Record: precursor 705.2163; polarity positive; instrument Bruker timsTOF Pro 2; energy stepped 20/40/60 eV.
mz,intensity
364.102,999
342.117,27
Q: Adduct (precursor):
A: [2M+Na]+
Q: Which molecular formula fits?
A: C16H15N5O4
Q: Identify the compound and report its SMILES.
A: COc1ccc(C)cc1NC(=O)Cn1c(-c2cnccn2)noc1=O
